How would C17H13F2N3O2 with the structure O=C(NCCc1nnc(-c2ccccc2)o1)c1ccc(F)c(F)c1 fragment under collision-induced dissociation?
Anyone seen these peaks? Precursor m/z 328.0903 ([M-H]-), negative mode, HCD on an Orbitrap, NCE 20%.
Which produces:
    156.026	100
    159.056	14
    41.998	8
